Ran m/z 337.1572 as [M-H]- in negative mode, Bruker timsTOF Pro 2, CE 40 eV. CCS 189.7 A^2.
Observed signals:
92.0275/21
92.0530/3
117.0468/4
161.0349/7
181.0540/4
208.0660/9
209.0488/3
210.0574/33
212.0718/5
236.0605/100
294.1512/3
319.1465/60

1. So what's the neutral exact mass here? 338.1630
2. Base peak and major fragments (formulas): 319.1465 C20H19N2O2-, 236.0605 C14H8N2O2-, 210.0574 C13H8NO2-, 208.0660 C13H8N2O-, 92.0275 C6H4O-
3. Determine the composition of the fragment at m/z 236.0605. C14H8N2O2-
4. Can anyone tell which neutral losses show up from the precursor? H2O (water) to 319.1465
5. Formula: C20H22N2O3
6. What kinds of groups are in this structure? amide; benzene ring
7. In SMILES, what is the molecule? NC(=O)c1ccccc1NC(=O)c1cccc(OC2CCCCC2)c1
